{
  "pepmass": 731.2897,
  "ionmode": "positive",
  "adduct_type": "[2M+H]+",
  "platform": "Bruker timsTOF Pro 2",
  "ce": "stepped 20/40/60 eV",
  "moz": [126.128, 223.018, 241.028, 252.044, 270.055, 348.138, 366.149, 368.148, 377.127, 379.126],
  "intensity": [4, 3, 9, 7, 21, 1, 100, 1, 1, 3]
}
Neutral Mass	365.1409
Formula	C17H23N3O4S
Rdbe	8
Name	2-{[(1-cycloheptyl-5-oxopyrrolidin-3-yl)formamido]methyl}-1,3-thiazole-4-carboxylic acid
Smiles	O=C(O)c1csc(CNC(=O)C2CC(=O)N(C3CCCCCC3)C2)n1
